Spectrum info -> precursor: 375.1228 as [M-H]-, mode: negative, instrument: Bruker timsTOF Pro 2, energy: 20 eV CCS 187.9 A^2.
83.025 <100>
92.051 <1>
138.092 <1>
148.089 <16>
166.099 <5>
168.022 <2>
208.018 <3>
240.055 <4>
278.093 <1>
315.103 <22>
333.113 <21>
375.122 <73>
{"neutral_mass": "376.1302", "formula": "C18H21ClN4O3", "smiles": "Cc1nc(C2(NC(=O)CN3CCOc4ccc(Cl)cc43)CCCC2)no1"}
